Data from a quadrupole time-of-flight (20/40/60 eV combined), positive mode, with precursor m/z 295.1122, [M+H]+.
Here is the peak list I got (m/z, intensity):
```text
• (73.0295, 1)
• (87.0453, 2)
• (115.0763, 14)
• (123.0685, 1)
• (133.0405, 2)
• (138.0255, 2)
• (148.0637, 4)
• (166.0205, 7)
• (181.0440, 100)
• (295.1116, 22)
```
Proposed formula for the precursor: C14H19N2O3S+. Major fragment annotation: 181.0440 C8H9N2OS+; 166.0205 C7H6N2OS+; 148.0637 C8H8N2O+; 115.0763 C6H11O2+. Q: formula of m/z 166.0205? C7H6N2OS+. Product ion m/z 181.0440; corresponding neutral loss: C6H10O2. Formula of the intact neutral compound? C14H18N2O3S. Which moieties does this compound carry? methoxy, thioether, benzene ring, imidazole. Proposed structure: COc1ccc2nc(SCCC3OCCCO3)[nH]c2c1.
